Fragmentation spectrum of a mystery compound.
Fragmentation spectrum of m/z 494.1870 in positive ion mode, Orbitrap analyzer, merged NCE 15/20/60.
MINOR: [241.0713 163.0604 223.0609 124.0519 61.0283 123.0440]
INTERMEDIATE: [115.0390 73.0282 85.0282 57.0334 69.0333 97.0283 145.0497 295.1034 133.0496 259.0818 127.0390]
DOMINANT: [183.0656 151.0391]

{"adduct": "[M+NH4]+", "neutral_mass": "476.1530", "precursor_ion": "C20H32NO13+", "fragments": "183.0656 C9H11O4+; 151.0391 C8H7O3+; 115.0390 C5H7O3+; 85.0282 C4H5O2+; 73.0282 C3H5O2+", "formula": "C20H28O13", "rdbe": "7", "class": "Organooxygen compounds / Carbohydrates and carbohydrate conjugates", "groups": "ester, alcohol, methoxy, glycoside, benzene ring", "name": "Primeverin", "smiles": "COC(=O)c1ccc(OC)cc1OC1OC(COC2OCC(O)C(O)C2O)C(O)C(O)C1O"}
